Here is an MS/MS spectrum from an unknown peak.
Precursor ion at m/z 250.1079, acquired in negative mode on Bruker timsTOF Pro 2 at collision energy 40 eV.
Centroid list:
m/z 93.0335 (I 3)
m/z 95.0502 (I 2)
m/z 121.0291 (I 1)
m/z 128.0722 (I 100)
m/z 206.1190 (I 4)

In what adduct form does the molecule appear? [M-H]-. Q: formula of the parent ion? C13H16NO4-. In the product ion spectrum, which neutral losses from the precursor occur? CO2 (carbon dioxide) to 206.1190. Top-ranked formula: C13H17NO4. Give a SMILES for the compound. O=C(O)C1CCCCN1C(=O)CCc1ccco1.
